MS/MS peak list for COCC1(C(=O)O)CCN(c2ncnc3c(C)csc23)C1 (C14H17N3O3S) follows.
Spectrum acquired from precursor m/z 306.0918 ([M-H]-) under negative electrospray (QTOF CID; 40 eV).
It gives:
[
231.085 (int. 3)
230.076 (int. 77)
203.066 (int. 16)
203.061 (int. 3)
202.044 (int. 4)
164.029 (int. 65)
163.034 (int. 6)
162.015 (int. 4)
149.019 (int. 100)
142.039 (int. 2)
122.007 (int. 12)
81.976 (int. 7)
]
Ion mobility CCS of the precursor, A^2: 175.6
